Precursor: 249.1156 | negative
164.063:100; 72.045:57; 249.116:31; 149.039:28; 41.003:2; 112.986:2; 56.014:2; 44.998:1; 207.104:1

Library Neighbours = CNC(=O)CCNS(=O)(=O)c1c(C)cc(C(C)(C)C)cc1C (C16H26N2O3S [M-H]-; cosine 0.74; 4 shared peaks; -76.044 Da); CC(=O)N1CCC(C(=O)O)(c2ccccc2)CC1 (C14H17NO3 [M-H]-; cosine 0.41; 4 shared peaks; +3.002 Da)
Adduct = [M-H]-
Neutral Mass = 250.1230
Formula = C12H15FN4O
Smiles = CNC(=O)CCNc1nc2ccc(F)cc2n1C
Name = 3-[(6-fluoro-1-methyl-1H-1,3-benzodiazol-2-yl)amino]-N-methylpropanamide
Instrument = Orbitrap ID-X
Collision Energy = merged NCE 20/30/60
